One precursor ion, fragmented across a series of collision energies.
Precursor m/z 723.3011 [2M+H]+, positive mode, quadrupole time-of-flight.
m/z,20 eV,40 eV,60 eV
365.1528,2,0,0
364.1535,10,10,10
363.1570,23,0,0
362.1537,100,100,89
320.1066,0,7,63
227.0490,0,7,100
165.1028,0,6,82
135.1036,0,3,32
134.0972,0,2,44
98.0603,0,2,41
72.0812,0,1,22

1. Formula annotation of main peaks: 320.1066 C15H18N3O3S+, 165.1028 C9H13N2O+, 134.0972 C9H12N+, 98.0603 C5H8NO+, 72.0812 C4H10N+
2. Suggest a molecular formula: C18H23N3O3S
3. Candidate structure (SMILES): CC(C)c1ccc(NS(=O)(=O)c2c[nH]c(C(=O)N3CCCC3)c2)cc1
